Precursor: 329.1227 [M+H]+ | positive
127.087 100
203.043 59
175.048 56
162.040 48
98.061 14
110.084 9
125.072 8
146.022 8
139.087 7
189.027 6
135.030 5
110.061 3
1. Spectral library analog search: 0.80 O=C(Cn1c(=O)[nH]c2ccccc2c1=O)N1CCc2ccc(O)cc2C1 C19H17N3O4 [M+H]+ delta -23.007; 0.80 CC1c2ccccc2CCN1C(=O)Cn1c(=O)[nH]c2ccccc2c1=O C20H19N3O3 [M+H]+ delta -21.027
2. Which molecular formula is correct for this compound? C14H15F3N4O2
3. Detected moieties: amide; pyridine; pyrazole; trifluoromethyl
4. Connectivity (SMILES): Cc1nn(C)c(C)c1OCC(=O)Nc1cc(C(F)(F)F)ccn1
5. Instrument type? Bruker timsTOF Pro 2
6. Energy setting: 40 eV
7. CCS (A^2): 177.2
